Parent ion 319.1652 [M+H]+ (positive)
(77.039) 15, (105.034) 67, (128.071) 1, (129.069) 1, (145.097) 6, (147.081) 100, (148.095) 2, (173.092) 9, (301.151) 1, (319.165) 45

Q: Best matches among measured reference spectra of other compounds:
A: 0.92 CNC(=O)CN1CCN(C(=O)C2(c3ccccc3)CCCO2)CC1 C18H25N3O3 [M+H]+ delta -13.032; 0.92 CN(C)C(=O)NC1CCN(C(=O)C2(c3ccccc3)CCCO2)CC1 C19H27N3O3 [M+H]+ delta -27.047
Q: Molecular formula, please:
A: C17H22N2O4
Q: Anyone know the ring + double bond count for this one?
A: 8
Q: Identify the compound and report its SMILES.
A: O(C)CC(=O)NC1CN(C(=O)C2(c3ccccc3)CCCO2)C1
Q: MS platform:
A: Bruker timsTOF Pro 2
Q: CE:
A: 20/40/60 eV combined
Q: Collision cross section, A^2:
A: 263.3
